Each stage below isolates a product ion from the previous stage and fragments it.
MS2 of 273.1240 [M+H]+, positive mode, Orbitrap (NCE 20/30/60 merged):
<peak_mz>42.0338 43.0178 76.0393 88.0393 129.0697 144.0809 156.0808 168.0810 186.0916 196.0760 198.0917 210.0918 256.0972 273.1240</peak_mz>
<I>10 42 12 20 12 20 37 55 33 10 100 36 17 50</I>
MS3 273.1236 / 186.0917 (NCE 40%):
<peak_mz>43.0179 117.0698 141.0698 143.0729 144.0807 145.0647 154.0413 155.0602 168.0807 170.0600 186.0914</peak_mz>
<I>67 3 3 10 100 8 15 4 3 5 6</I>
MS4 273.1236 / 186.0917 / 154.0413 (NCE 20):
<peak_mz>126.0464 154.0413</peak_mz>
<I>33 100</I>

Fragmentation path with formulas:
C15H17N2O3+, minus C3H5NO2 gives C12H12NO+, minus CH6N gives C11H6O+
FORMULA	C15H16N2O3
SMILES	CC(=O)c1ccc2cc(NCC(N)C(=O)O)ccc2c1
NAME	L-ANAP
